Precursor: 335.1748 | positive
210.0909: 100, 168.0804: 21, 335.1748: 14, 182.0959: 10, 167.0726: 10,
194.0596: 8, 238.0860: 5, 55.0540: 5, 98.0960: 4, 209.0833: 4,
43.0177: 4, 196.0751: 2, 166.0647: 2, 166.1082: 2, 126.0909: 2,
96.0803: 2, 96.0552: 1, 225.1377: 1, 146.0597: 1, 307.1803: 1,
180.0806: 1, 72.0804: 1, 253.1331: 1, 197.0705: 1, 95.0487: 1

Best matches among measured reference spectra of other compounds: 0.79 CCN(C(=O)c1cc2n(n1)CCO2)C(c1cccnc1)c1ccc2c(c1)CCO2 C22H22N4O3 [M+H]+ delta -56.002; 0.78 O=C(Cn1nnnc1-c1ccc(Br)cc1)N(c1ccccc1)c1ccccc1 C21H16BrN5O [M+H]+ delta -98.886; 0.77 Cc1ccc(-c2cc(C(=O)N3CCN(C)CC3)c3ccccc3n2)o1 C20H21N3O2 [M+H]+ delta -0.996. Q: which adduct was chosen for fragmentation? [M+H]+. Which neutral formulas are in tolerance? C11H20F2N8O2 (-0.6 ppm), C21H22N2O2 (-1.8 ppm), C16H22F4N2O (+2.1 ppm), C14H22N8S (-3.9 ppm); 19 CHNOPSFCl formulas within 5 ppm. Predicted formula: C21H22N2O2. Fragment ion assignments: 238.0860 C15H12NO2+, 210.0909 C14H12NO+, 194.0596 C13H8NO+, 182.0959 C13H12N+, 168.0804 C12H10N+, 167.0726 C12H9N+, 98.0960 C6H12N+, 55.0540 C4H7+. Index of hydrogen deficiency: 12. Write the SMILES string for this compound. C1CCCCN(C(=O)c2cc(-c3ccc(C)o3)nc3ccccc23)C1. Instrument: Orbitrap ID-X. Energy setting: NCE 60%.
